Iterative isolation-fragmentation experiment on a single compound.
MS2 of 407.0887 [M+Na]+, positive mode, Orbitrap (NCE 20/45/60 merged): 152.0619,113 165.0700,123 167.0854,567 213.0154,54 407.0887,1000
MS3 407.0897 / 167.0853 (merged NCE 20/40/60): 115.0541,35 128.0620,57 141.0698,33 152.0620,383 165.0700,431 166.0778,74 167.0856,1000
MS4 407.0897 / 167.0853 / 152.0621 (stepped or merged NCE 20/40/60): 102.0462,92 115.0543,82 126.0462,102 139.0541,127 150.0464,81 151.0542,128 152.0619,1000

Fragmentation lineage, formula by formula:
C24H16NaO5+, minus C11H5NaO5 gives C13H11+, minus CH3 gives C12H8+
- Neutral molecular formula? C24H16O5
- Resolved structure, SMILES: O=C(OC(C(=O)c1ccccc1)c1ccccc1)c1cc2ccccc2oc1=O
- Name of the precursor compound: 2-oxo-1,2-diphenylethyl 2-oxo-2H-chromene-3-carboxylate
